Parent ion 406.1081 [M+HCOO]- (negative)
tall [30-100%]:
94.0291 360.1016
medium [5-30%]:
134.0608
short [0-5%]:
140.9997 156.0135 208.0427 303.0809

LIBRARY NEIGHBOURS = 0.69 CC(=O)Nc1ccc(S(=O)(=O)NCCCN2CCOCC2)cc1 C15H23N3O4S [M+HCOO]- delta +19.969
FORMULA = C17H19N3O4S
FRAGMENTS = 360.1016 C17H18N3O4S-, 156.0135 C6H6NO2S-, 134.0608 C8H8NO-, 94.0291 C5H4NO-
SMILES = CNC(=O)c1ccc(S(=O)(=O)N2CCC(Oc3cccnc3)C2)cc1
INSTRUMENT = Bruker timsTOF Pro 2
COLLISION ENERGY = 20/40/60 eV combined
CCS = 200.7
